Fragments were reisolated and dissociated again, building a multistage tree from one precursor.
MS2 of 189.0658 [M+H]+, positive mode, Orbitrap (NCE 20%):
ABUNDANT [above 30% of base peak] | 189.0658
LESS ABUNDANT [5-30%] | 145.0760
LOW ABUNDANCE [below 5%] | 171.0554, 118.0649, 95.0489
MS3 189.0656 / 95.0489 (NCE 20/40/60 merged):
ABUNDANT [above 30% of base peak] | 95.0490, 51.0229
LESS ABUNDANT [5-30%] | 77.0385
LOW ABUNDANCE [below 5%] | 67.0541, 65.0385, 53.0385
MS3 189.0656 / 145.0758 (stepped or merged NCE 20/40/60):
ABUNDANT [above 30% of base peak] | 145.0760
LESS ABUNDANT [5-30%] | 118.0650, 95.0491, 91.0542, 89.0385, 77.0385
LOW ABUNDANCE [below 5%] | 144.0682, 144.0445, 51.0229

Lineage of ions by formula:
C10H9N2O2+, minus C4H2N2O gives C6H7O+
C10H9N2O2+, minus CO2 gives C9H9N2+
Formula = C10H8N2O2
Smiles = O=C(O)c1cccc(-n2cccn2)c1
Name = 3-(1H-pyrazol-1-yl)benzoic acid
